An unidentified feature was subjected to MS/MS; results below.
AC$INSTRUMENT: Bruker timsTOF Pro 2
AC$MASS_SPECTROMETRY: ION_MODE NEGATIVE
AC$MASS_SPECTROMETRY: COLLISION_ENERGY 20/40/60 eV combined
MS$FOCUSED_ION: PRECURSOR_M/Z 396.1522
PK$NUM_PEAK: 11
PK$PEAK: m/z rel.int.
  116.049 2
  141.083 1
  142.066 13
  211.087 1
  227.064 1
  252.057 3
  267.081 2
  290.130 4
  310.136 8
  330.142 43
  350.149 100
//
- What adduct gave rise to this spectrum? [M+HCOO]-
- Proposed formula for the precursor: C19H21F3N3O3-
- Neutral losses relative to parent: CH2O2 (formic acid from the adduct) to 350.149
- What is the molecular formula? C18H20F3N3O
- Functional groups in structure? amide, tertiary amine, nitrile, benzene ring, piperidine, trifluoromethyl
- Enter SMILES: N#CC1(c2ccc(C(=O)NC3CCCN(CC(F)(F)F)C3)cc2)CC1
